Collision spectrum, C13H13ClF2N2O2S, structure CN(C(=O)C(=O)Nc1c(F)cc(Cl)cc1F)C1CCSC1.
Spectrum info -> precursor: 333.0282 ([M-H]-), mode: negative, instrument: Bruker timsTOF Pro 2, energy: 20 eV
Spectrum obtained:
moderate | 183.997 293.015 333.028
major | 169.981 313.021
Ion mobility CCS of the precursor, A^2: 172.9
